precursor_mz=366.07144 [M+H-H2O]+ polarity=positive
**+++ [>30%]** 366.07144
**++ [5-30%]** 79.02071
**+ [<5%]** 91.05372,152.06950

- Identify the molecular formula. C16H15F2N3O4S
- Which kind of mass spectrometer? Orbitrap ID-X
- CE: NCE 20
